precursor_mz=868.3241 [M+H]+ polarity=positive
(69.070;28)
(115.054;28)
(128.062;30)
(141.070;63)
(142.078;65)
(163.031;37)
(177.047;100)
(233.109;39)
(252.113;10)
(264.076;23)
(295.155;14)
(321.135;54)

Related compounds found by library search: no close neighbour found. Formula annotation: C45H50ClN7O7S. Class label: Piperazines. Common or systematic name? Venetoclax. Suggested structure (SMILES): CC1(C)CCC(CN2CCN(c3ccc(C(=O)NS(=O)(=O)c4ccc(NCC5CCOCC5)c([N+](=O)[O-])c4)c(Oc4cnc5[nH]ccc5c4)c3)CC2)=C(c2ccc(Cl)cc2)C1. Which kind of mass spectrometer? Orbitrap ID-X, MSn scans merged into one pseudo-MS2. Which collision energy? NCE 20/30/40/60 merged.
